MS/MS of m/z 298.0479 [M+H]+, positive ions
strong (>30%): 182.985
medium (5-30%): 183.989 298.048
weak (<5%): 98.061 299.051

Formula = C13H12ClNO5
Fragments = 182.985 C8H4ClO3+
Smiles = O=C(O)C1CCN(C(=O)c2cc(Cl)c3c(c2)OCO3)C1
Name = 1-(7-chloro-1,3-dioxaindane-5-carbonyl)pyrrolidine-3-carboxylic acid
Instrument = Bruker timsTOF Pro 2
Collision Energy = 20 eV
Ccs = 164.3
